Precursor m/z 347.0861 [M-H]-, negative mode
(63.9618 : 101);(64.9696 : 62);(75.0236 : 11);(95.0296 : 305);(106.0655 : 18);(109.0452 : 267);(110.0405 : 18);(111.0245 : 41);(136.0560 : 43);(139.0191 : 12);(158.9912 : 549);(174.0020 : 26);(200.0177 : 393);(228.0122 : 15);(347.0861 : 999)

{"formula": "C17H17FN2O3S", "fragments": "95.0296 C6H4F-; 64.9696 HO2S-; 63.9618 O2S-", "name": "3-FLUORO-N-[1-(4-METHYLPHENYL)-2-OXOPYRROLIDIN-3-YL]BENZENE-1-SULFONAMIDE", "smiles": "Cc1ccc(N2CCC(NS(=O)(=O)c3cccc(F)c3)C2=O)cc1", "instrument": "Orbitrap ID-X", "collision_energy": "stepped or merged NCE 20/45/60"}
